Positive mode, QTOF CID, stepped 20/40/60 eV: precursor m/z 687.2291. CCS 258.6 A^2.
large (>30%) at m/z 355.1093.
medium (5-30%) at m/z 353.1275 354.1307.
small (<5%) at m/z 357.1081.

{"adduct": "[2M+Na]+", "neutral_mass": "332.1195", "formula": "C17H20N2O3S"}
